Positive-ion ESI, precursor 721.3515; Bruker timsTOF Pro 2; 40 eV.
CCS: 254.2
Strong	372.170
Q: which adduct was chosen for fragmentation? [2M+Na]+
Composition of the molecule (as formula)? C18H24FN3O3
Assign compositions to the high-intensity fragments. 372.170 C18H24FN3NaO3+
